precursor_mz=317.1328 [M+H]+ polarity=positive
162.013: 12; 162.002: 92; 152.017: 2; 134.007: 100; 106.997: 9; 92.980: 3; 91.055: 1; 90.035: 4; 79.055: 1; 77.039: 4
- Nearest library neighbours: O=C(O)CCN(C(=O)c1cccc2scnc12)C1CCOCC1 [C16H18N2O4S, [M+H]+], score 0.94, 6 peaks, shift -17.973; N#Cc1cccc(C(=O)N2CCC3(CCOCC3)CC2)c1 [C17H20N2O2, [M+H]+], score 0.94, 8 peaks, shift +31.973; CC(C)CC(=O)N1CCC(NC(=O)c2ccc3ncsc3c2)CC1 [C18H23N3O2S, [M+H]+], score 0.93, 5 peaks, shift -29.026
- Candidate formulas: C12H23F2O5P (+1.3 ppm), C15H25O3PS (-2.1 ppm), C17H20N2O2S (+3.1 ppm), C14H24N2O2S2 (-7.6 ppm), C10H17FN8OS (+8.0 ppm); 52 CHNOPSFCl formulas within 10 ppm
- What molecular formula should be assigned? C17H20N2O2S
- Formula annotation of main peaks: 162.002 C8H4NOS+; 134.007 C7H4NS+; 77.039 C6H5+
- Notes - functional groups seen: amide; alcohol; benzene ring; piperidine; thiazole
- Assigned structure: O=C(c1cccc2scnc12)N1CCC(O)(C2CCC2)CC1
- Compound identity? 1-(1,3-benzothiazole-4-carbonyl)-4-cyclobutylpiperidin-4-ol
- Which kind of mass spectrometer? Bruker timsTOF Pro 2
- Which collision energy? 60 eV
- CCS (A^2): 259.3
